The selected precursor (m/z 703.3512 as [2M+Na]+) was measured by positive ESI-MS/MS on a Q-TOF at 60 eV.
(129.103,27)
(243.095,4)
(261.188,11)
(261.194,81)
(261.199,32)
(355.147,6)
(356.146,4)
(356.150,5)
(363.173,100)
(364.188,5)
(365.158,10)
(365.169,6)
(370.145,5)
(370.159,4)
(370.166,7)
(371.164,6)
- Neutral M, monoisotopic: 340.1821
- What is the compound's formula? C17H28N2O3S
- Proposed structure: CCN(C(=O)NCC(C)(C)c1ccccc1)C(C)CS(C)(=O)=O
